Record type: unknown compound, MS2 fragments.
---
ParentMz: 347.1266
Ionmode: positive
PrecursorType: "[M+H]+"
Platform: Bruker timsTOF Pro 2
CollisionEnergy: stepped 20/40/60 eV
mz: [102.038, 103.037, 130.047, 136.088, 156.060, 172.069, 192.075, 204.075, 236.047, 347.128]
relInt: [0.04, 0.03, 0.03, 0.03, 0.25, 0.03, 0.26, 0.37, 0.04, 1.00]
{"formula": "C13H17F3N6S", "smiles": "CC(C)c1nsc(NCc2nnc3n2CCC(C(F)(F)F)C3)n1"}
